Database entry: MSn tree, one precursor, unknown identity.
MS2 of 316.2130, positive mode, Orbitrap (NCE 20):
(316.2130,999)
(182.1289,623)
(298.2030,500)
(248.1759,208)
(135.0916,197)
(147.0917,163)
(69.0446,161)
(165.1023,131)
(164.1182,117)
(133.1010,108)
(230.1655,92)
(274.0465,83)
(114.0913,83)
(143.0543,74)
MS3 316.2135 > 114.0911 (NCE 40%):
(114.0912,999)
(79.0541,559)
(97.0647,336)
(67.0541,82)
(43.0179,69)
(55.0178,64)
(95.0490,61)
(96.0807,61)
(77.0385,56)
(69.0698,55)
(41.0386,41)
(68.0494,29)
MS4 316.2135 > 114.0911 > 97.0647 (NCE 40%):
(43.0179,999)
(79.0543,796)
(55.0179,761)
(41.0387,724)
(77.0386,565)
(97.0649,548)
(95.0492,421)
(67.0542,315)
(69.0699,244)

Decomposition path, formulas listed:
C17H26N5O+ -(C11H14N4)-> C6H12NO+ -(H3N)-> C6H9O+
1. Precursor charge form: [M+H]+
2. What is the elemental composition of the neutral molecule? C17H25N5O
3. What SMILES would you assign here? OC1CC(Cn2cccn2)CC1NCc1cc(C2CCC2)[nH]n1
